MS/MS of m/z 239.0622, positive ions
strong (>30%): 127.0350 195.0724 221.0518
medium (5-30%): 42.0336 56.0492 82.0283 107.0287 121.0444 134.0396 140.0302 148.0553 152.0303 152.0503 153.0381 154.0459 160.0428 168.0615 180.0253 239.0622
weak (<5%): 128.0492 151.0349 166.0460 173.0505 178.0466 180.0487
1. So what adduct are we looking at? [M+H]+
2. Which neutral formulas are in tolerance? C16H11Cl (0.0 ppm), C11H8F2N2O2 (-1.9 ppm), C7H15N2O3PS (+3.5 ppm); 9 CHNOPSFCl formulas within 5 ppm
3. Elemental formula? C11H8F2N2O2
4. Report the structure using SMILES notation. Cn1cc(C(=O)O)c(-c2ccc(F)cc2F)n1
5. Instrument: Orbitrap ID-X
6. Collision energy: NCE 45%
